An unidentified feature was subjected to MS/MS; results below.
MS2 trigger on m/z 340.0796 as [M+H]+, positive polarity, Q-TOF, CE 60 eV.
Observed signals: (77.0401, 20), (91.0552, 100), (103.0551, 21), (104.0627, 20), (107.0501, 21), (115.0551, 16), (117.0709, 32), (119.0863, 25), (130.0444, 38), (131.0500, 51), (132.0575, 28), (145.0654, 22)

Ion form [M+H]+; neutral M computed as 340.0796 - 1.0073 = 339.0723.
Formula: C14H17N3O3S2, +3.5 ppm, RDBE 8 (one of 91 candidates at 10 ppm).
Proposed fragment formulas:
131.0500 C9H7O+, loss of C5H11N3O2S2
130.0444 C4H8N3S+, loss of C10H10O3S
119.0863 C9H11+, loss of C5H7N3O3S2
117.0709 C9H9+, loss of C5H9N3O3S2
91.0552 C7H7+, loss of C7H11N3O3S2; benzyl/tropylium
Bond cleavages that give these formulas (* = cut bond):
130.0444 *Nc1nnc(CC)s1
Best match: N-(5-ethyl-1,3,4-thiadiazol-2-yl)-2,2-dimethyl-2,3-dihydro-1-benzofuran-7-sulfonamide (C14H17N3O3S2), SMILES CCc1nnc(NS(=O)(=O)c2cccc3c2OC(C)(C)C3)s1
